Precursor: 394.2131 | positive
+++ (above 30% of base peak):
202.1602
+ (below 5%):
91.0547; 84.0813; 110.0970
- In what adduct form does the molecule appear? [M+H]+
- State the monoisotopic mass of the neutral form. 393.2052
- Formula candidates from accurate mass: C23H27N3O3 (+1.5 ppm), C21H29F2N3S (+2.0 ppm), C21H32NO4P (-2.7 ppm), C18H28ClN7O (+3.7 ppm), C15H28FN5O6 (+8.8 ppm); 61 CHNOPSFCl formulas within 10 ppm
- Which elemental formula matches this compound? C23H27N3O3
- Deduce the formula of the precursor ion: C23H28N3O3+
- Product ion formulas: 202.1602 C14H20N+
- Compute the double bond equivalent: 12
- Predicted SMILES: CC(C(=O)Nc1cccc2c1OCC(=O)N2)N1CCC(Cc2ccccc2)CC1
- Which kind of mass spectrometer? Bruker timsTOF Pro 2
- Collision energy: 40 eV
- CCS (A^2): 208.5
